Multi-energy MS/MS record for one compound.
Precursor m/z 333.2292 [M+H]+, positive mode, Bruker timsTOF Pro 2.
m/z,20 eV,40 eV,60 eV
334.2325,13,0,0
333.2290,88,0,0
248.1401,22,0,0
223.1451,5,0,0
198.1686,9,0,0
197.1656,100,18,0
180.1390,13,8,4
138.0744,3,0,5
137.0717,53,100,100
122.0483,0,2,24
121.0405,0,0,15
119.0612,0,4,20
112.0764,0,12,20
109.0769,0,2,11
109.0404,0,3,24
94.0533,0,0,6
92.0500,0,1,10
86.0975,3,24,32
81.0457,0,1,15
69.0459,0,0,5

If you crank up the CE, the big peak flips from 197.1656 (C11H21N2O+) to 137.0717 (C7H9N2O+).
What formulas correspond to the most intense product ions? 248.1401 C13H18N3O2+; 197.1656 C11H21N2O+; 180.1390 C11H18NO+; 137.0717 C7H9N2O+; 122.0483 C6H6N2O+; 121.0405 C6H5N2O+; 119.0612 C7H7N2+; 112.0764 C6H10NO+
Elemental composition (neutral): C18H28N4O2
Proposed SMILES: CC(C)c1[nH]ncc1C(=O)NC1CCC(C(=O)N2CCCCC2)C1
